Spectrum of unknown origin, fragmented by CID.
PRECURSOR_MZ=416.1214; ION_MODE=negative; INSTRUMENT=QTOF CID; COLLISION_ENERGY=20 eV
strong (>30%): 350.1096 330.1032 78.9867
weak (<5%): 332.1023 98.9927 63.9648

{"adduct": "[M+HCOO]-", "formula": "C15H19F2N5O2S", "smiles": "CS(=O)(=O)N1CCc2c(cccc2NCc2ncnn2CC(F)F)C1"}
